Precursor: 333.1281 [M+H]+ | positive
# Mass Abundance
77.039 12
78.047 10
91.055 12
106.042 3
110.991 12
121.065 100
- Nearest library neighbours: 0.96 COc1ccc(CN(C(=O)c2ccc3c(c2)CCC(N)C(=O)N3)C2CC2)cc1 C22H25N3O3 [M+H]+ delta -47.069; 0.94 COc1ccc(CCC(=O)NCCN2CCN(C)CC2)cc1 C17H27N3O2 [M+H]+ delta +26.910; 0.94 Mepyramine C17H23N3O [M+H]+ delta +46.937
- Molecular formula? C17H20N2O3S
- Substructure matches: amide; methoxy; benzene ring; thiophene
- Structure, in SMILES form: c1cc(OC)ccc1CNC(=O)CCCNC(=O)c1cccs1
- MS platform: Bruker timsTOF Pro 2
- Which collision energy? 60 eV
